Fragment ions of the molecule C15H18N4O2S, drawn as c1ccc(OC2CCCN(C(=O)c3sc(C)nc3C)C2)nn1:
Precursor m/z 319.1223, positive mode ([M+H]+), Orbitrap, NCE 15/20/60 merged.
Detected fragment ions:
strong (>30%): 112.0212 140.0161 223.0901
medium (5-30%): 70.9947
weak (<5%): 84.0804
